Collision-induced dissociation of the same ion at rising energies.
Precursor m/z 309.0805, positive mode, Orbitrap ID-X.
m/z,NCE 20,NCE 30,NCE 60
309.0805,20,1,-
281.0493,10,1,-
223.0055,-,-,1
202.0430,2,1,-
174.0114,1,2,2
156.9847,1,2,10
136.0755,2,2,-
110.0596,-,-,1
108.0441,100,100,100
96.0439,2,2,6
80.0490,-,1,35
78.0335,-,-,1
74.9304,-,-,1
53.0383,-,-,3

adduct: [M+H]+
fragments: 156.9847 C7H3ClFO+, 108.0441 C6H6NO+, 80.0490 C5H6N+
formula: C15H14ClFN2O2
smiles: CCOc1ncccc1CNC(=O)c1cc(F)ccc1Cl
name: 2-CHLORO-N-[(2-ETHOXYPYRIDIN-3-YL)METHYL]-5-FLUOROBENZAMIDE
